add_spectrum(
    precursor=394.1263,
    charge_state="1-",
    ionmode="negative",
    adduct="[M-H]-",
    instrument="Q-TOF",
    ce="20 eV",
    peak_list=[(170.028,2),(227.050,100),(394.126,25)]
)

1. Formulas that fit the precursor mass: C18H25N3O3S2 (-0.4 ppm), C11H19F6N7S (+2.3 ppm), C16H24F3N3OS2 (+5.8 ppm), C14H22F5NO6 (-8.0 ppm); 132 CHNOPSFCl formulas within 10 ppm
2. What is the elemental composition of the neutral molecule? C18H25N3O3S2
3. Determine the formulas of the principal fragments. 227.050 C9H11N2O3S-
4. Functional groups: amide; sulfonamide; benzene ring; thiazole
5. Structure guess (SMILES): Cc1ccc(S(N)(=O)=O)cc1C(=O)N(C)C(C)c1sc(C(C)C)nc1C
6. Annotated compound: N,2-dimethyl-N-{1-[4-methyl-2-(propan-2-yl)-1,3-thiazol-5-yl]ethyl}-5-sulfamoylbenzamide
